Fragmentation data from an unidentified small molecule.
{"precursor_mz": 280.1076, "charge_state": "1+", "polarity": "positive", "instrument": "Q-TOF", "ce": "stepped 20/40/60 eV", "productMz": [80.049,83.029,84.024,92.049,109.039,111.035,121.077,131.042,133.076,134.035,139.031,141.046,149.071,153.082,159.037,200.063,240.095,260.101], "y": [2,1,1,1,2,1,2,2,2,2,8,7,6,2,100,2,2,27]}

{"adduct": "[M+H]+", "formula": "C11H13F4N3O", "groups": "amide; pyrazole", "smiles": "Cn1ncc(C(=O)N(CC(F)F)C2CC2)c1C(F)F"}
